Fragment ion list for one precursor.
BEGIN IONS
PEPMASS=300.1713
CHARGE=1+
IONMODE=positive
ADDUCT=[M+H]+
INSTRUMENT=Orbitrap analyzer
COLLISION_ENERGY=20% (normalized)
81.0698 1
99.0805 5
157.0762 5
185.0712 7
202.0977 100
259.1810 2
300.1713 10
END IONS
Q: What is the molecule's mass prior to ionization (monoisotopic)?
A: 299.1634
Q: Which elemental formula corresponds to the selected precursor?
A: C17H22N3O2+
Q: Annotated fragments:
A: 202.0977 C11H12N3O+; 185.0712 C11H9N2O+; 157.0762 C10H9N2+
Q: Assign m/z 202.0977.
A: C11H12N3O+
Q: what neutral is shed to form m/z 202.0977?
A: C6H10O
Q: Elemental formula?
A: C17H21N3O2
Q: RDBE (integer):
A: 9
Q: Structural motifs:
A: amide; benzene ring; pyrazole
Q: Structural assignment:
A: CC1(NC(=O)Cc2cnn(-c3ccccc3)c2)CCOCC1
